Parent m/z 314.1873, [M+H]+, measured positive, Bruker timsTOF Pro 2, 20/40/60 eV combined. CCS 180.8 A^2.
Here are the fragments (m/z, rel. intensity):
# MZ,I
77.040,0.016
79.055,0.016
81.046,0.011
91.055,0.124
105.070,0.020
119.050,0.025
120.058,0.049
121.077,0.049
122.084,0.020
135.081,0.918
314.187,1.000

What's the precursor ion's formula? C18H24N3O2+. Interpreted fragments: 135.081 C9H11O+; 121.077 C7H9N2+; 91.055 C7H7+. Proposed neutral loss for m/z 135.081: C9H13N3O. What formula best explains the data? C18H23N3O2. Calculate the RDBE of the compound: 9. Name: N-[(4-methoxy-3-methylphenyl)methyl]-N-methyl-5H,6H,7H,8H-imidazo[1,5-a]pyridine-6-carboxamide. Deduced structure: COc1ccc(CN(C)C(=O)C2CCc3cncn3C2)cc1C.
